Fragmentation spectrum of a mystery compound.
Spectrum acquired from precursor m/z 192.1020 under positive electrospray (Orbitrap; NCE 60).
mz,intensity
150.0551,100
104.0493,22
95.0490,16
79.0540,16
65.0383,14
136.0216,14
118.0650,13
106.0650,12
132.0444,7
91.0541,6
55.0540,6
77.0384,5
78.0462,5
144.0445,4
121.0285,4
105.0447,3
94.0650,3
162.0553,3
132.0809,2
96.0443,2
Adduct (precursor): [M+H]+
Key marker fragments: 77.0384 = phenyl
Formula: C11H13NO2
What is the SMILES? O=C(O)c1cccc(N2CCCC2)c1
